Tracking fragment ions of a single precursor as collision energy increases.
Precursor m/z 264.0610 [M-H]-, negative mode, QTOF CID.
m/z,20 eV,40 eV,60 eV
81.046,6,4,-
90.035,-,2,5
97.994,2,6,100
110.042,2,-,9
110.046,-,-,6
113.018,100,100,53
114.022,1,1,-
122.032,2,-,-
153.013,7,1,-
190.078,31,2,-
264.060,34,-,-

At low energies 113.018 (C4H5N2S-) dominates the spectrum; 97.994 (C3H2N2S-) does so at high energies.
FRAGMENTS: 113.018 C4H5N2S-; 97.994 C3H2N2S-
FORMULA: C12H12FN3OS
SMILES: Cn1ccnc1SCC(=O)Nc1cccc(F)c1
NAME: N-(3-fluorophenyl)-2-[(1-methyl-1H-imidazol-2-yl)sulfanyl]acetamide
